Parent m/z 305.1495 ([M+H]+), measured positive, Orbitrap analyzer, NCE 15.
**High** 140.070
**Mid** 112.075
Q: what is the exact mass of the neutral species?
304.1423
Candidate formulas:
C16H20N2O4 (-0.3 ppm), C8H22ClFN6O3 (-1.2 ppm), C9H20N8O2S (-2.5 ppm); 16 CHNOPSFCl formulas within 5 ppm
Empirical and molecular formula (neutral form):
C16H20N2O4
RDBE:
8
Connectivity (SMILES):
C(=O)(O)c1ccc(CN(C)C(=O)CN2CCCCC2=O)cc1
